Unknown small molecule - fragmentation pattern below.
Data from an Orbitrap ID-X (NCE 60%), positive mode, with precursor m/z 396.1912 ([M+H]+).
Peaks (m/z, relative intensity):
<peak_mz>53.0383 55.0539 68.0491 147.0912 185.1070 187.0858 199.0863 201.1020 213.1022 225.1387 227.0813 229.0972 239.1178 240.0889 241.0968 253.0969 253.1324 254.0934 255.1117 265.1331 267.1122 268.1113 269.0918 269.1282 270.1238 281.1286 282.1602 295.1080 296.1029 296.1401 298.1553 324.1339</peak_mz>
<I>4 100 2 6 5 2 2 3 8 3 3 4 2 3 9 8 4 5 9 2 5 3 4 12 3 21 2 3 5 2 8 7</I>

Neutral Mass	395.1845
Precursor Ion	C22H26N3O4+
Fragments	281.1286 C17H17N2O2+, 269.1282 C16H17N2O2+, 55.0539 C4H7+
Formula	C22H25N3O4
Rdbe	12
Class	Phenylpyridines
Groups	phenol, secondary amine, carbamate, benzene ring, pyridine, piperidine
Smiles	O=C1Nc2nc(-c3c(O)cccc3OCC3CC3)cc(C3CCCNC3)c2CO1
